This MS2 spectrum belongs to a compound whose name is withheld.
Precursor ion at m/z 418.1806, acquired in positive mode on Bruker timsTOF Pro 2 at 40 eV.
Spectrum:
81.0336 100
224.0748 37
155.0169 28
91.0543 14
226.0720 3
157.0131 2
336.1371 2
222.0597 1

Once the [M+H]+ adduct is accounted for, M = 418.1806 - 1.0073 = 417.1733 Da.
Even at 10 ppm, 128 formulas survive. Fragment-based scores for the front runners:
C18H28FN3O5S -0.1 ppm, 100%
C21H25ClFN5O +0.4 ppm, 100%
C14H27N9O2S2 +1.0 ppm, 100%
C21H27N3O4S +2.6 ppm, 100%
On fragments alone C21H27N3O4S and C14H27N9O2S2 are a draw. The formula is C21H27N3O4S (+2.6 ppm, RDBE 10).
Taking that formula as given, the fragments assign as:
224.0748 C11H14NO2S+, loss of C10H14N2O2
155.0169 C7H7O2S+, loss of C14H21N3O2
91.0543 C7H7+, loss of C14H21N3O4S
81.0336 C5H5O+, loss of C16H23N3O3S
Explained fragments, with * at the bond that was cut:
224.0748 *C1CCCN1S(=O)(=O)c1ccc(C)cc1
155.0169 *S(=O)(=O)c1ccc(C)cc1
91.0543 *c1ccc(C)cc1
81.0336 *Cc1ccco1
Spectrum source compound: Cc1ccc(S(=O)(=O)N2CCCC2C(=O)N2CCN(Cc3ccco3)CC2)cc1, C21H27N3O4S.
